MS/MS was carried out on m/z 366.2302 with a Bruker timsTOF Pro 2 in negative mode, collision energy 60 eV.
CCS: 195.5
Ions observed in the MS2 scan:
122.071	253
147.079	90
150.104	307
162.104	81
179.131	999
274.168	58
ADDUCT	[M-H]-
PRECURSOR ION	C21H28N5O-
FRAGMENTS	274.168 C14H20N5O-, 179.131 C9H15N4-, 162.104 C9H12N3-, 150.104 C8H12N3-, 122.071 C6H8N3-
FORMULA	C21H29N5O
SMILES	CCc1nc(C2CCN(C(=O)C3CCCN3Cc3ccccc3)CC2)n[nH]1
NAME	1-(1-benzylpyrrolidine-2-carbonyl)-4-(5-ethyl-1H-1,2,4-triazol-3-yl)piperidine
